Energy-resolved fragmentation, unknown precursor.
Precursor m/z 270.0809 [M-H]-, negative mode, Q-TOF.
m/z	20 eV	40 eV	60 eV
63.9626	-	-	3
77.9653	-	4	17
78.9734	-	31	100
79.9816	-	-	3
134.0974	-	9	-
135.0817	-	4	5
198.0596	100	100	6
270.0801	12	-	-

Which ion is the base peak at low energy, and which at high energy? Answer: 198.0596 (C9H12NO2S-) and 78.9734 (HNO2S-), respectively.
Q: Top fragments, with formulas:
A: 198.0596 C9H12NO2S-, 78.9734 HNO2S-, 77.9653 NO2S-
Q: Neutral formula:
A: C12H17NO4S
Q: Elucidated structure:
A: Cc1cc(C)c(S(=O)(=O)NCCC(=O)O)c(C)c1
